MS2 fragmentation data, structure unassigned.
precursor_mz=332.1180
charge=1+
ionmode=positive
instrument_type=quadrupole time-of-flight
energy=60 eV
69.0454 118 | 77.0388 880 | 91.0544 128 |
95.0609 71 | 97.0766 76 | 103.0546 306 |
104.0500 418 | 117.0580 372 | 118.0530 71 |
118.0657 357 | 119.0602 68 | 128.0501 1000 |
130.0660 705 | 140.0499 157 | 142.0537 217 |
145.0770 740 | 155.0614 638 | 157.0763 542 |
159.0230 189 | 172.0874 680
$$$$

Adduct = [M+H]+
Formula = C15H17N5O2S
Smiles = Cc1n[nH]c(C)c1S(=O)(=O)NCc1cnn(-c2ccccc2)c1
